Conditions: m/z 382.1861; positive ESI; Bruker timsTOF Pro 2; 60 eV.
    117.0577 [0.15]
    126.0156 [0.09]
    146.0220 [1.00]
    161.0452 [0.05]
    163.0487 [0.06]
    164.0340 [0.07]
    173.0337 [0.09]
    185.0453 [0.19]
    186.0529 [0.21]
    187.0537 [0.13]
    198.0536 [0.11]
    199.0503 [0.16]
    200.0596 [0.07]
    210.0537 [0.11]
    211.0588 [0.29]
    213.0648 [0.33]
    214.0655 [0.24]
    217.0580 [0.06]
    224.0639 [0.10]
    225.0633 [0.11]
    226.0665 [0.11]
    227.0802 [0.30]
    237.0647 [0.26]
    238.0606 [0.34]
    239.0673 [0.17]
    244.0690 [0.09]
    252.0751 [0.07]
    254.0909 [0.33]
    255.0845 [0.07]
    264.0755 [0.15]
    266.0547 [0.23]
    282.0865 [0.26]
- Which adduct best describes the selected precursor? [M+H]+
- Which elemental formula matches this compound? C18H22F3N5O
- What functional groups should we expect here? amide, primary amine, pyridine, pyrrolidine, pyrazole, trifluoromethyl
- Predicted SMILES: CC(C)c1c(C(=O)N2CCC(CN)C2)cnn1-c1ccc(C(F)(F)F)cn1
